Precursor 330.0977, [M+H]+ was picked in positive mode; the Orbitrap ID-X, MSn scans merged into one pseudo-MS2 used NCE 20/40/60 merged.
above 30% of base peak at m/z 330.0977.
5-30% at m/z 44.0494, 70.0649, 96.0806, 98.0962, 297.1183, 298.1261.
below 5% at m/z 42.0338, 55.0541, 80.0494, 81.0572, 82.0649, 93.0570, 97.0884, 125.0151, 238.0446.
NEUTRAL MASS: 329.0908
FORMULA: C18H19NOS2
FRAGMENTS: 298.1261 C18H20NOS+, 297.1183 C18H19NOS+, 98.0962 C6H12N+, 96.0806 C6H10N+, 70.0649 C4H8N+
SMILES: CN1CCC(c2ccc3c(c2)CSc2sccc2C3=O)CC1
